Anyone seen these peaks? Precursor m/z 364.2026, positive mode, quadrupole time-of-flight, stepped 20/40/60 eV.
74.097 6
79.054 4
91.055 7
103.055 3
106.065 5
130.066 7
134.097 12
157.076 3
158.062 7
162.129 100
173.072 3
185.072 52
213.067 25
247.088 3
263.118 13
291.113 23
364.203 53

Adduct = [M+H]+
Neutral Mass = 363.1947
Formula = C22H25N3O2
Fragments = 291.113 C18H15N2O2+; 263.118 C17H15N2O+; 213.067 C12H9N2O2+; 185.072 C11H9N2O+; 162.129 C11H16N+
Smiles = CCN(CC)C(C(=O)Nc1cc(-c2ncco2)ccc1C)c1ccccc1
